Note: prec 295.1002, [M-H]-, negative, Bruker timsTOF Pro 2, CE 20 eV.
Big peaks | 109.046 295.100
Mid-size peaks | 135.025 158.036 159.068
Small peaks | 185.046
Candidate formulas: C16H13FN4O (+0.5 ppm), C13H14F2N4O2 (-3.4 ppm), C16H18F2OS (+9.6 ppm); 35 CHNOPSFCl formulas within 10 ppm. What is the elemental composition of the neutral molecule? C16H13FN4O. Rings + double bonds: 12. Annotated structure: c1cc(NC(=O)Cc2cccc(F)c2)cc(-n2cnnc2)c1.
